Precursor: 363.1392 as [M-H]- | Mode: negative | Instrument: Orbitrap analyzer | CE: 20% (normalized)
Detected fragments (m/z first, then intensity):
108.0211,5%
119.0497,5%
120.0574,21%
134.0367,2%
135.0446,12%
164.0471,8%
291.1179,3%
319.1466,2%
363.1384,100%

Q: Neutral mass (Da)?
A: 364.1475
Q: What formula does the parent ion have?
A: C23H20FO3-
Q: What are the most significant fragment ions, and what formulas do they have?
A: 164.0471 C9H8O3-, 135.0446 C8H7O2-, 120.0574 C8H8O-, 119.0497 C8H7O-
Q: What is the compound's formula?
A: C23H21FO3
Q: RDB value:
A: 13
Q: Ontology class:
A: Biphenyls and derivatives
Q: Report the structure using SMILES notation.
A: Cc1ccc(-c2ccc(F)cc2COc2ccc(CCC(=O)O)cc2)cc1
